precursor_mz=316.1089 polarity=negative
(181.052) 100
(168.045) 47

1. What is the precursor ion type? [M-H]-
2. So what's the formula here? C19H15N3O2
3. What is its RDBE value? 14
4. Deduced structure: O=C(CN1C(=O)c2cccc3cccc1c23)NCc1cccnc1
5. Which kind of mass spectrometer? Orbitrap ID-X
6. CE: NCE 60%
